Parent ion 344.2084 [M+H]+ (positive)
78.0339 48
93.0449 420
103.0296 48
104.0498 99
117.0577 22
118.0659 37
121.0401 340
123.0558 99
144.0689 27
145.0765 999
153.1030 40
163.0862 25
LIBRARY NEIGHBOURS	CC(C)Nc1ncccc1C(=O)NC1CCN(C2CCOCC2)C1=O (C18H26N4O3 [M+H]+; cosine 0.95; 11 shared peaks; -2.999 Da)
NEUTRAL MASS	343.2008
FORMULA	C18H25N5O2
PRECURSOR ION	C18H26N5O2+
RDBE	9
SMILES	CC(C)Nc1ncccc1C(=O)N1CC(CO)C(c2cnn(C)c2)C1
INSTRUMENT	Bruker timsTOF Pro 2
COLLISION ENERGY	60 eV
CCS	187.6
